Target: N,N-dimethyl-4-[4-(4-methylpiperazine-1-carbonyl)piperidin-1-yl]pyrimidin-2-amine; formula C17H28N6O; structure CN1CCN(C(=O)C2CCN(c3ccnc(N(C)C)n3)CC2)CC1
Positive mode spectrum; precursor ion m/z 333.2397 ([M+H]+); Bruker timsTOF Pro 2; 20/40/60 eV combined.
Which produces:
minor, up to 5%: m/z 101.1080 [C5H13N2+]; 189.1135 [C10H13N4+]; 203.1299 [C11H15N4+]
intermediate, 5 to 30%: m/z 122.0720 [C6H8N3+]; 151.0981 [C7H11N4+]; 177.1137 [C9H13N4+]; 204.1375; 233.1399 [C12H17N4O+]
dominant, over 30%: m/z 205.1451 [C11H17N4+]; 333.2402 [C17H29N6O+]
CCS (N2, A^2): 187.8
